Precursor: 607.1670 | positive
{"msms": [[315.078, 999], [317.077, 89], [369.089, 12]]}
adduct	[2M+Na]+
neutral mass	292.0882
formula	C14H16N2O3S
precursor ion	C28H32N4NaO6S2+
instrument	Bruker timsTOF Pro 2
collision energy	20 eV
ccs	244.3
